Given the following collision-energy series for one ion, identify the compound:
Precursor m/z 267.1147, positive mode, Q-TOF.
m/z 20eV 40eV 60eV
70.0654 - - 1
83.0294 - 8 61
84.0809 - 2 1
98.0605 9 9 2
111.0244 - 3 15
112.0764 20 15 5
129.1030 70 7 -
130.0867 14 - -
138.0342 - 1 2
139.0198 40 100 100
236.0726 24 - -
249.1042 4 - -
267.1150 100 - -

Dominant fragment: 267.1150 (C13H16FN2O3+) at low energy, 139.0198 (C7H4FO2+) at high energy.
- which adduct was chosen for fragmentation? [M+H]+
- Assign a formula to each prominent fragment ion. 236.0726 C12H11FNO3+, 139.0198 C7H4FO2+, 129.1030 C6H13N2O+, 112.0764 C6H10NO+, 111.0244 C6H4FO+, 83.0294 C5H4F+
- Which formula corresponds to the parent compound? C13H15FN2O3
- What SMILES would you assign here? CN1CC(NC(=O)c2c(O)cccc2F)CCC1=O
